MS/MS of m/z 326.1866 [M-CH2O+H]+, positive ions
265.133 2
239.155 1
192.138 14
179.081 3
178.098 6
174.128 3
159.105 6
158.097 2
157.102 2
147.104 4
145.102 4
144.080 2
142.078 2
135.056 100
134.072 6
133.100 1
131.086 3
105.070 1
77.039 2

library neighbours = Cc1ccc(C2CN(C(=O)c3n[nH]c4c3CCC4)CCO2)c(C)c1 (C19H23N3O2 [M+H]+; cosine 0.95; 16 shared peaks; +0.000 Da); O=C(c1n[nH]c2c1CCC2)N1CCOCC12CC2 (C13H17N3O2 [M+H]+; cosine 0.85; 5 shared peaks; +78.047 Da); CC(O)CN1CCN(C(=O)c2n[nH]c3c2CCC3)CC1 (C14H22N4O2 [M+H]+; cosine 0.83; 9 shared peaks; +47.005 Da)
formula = C20H25N3O3
fragments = 178.098 C9H12N3O+, 159.105 C11H13N+, 147.104 C10H13N+, 135.056 C7H7N2O+, 134.072 C7H8N3+
groups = carboxylic acid; amide; benzene ring; piperidine; pyrazole
smiles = C(C)(C)c1cc(C(=O)N2CCC(C(=O)O)(c3ccccc3)CC2)n(C)n1
instrument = Bruker timsTOF Pro 2
collision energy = 40 eV
ccs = 178.2
